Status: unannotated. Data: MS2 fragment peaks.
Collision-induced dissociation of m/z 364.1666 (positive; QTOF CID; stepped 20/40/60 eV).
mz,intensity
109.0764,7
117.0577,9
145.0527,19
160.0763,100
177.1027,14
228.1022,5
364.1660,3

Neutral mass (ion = [M+H]+): 364.1666 - 1.0073 = 363.1593 Da.
68 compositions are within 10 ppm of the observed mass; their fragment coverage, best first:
C18H22FN3O4 -0.3 ppm, 100%
C21H21N3O3 +2.8 ppm, 100%
C11H19F2N9O3 +3.9 ppm, 100%
Tie-break: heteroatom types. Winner C21H21N3O3 (+2.8 ppm, RDBE 13); runner-up C18H22FN3O4 needs more element kinds.
Which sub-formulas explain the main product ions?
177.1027 C10H13N2O+, loss of C11H9NO2
160.0763 C10H10NO+, loss of C11H12N2O2
145.0527 C9H7NO+, loss of C12H15N2O2
117.0577 C8H7N+, loss of C13H15N2O3
109.0764 C6H9N2+, loss of C15H13NO3
Suggested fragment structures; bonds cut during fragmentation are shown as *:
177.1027 *Nc1cccc(NC(=O)C2CC2)c1
145.0527 *c1c[nH]c2ccc(OC)cc12
117.0577 *c1ccc2[nH]cc(*)c2c1
109.0764 *Nc1cccc(N*)c1
The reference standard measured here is N-{3-[2-(5-methoxy-1H-indol-3-yl)acetamido]phenyl}cyclopropanecarboxamide, C21H21N3O3, COc1ccc2[nH]cc(CC(=O)Nc3cccc(NC(=O)C4CC4)c3)c2c1.
